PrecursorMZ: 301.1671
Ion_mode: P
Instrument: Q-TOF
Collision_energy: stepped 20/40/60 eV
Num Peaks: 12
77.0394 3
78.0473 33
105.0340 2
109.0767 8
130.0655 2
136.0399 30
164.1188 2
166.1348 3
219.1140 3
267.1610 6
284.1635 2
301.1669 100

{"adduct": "[M+H]+", "formula": "C16H20N4O2", "smiles": "Cn1nccc1C1CCN(Cc2ccccc2[N+](=O)[O-])CC1"}
